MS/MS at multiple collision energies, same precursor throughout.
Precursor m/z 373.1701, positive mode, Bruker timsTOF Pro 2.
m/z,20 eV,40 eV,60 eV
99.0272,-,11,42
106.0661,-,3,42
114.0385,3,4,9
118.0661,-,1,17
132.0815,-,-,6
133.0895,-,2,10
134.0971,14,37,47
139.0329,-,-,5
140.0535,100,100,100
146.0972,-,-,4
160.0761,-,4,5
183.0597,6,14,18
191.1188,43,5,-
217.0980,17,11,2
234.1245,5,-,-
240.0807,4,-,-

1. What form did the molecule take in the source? [M+H]+
2. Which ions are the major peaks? 217.0980 C12H13N2O2+, 191.1188 C11H15N2O+, 183.0597 C8H11N2OS+, 140.0535 C7H10NS+, 134.0971 C9H12N+, 118.0661 C8H8N+, 106.0661 C7H8N+
3. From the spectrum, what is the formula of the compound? C19H24N4O2S
4. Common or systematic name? 3-[1-(2,4-dimethyl-1,3-thiazol-5-yl)ethyl]-1-[2-oxo-2-(1,2,3,4-tetrahydroquinolin-1-yl)ethyl]urea
5. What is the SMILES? Cc1nc(C)c(C(C)NC(=O)NCC(=O)N2CCCc3ccccc32)s1
